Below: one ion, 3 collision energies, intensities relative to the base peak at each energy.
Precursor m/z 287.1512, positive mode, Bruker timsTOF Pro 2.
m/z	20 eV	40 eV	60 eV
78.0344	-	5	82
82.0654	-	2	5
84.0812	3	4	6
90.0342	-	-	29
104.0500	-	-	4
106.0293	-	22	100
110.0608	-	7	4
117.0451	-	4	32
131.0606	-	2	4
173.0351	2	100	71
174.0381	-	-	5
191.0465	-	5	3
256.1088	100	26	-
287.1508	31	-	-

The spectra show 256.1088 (C14H14N3O2+) as the strongest signal at low energy, with 106.0293 (C6H4NO+) taking its place at high energy.
- Ionized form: [M+H]+
- Formula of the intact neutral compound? C15H18N4O2
- Structure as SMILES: CNCC1CCCN1C(=O)c1cc(-c2ccncc2)on1
- Best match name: methyl({1-[5-(pyridin-4-yl)-1,2-oxazole-3-carbonyl]pyrrolidin-2-yl}methyl)amine
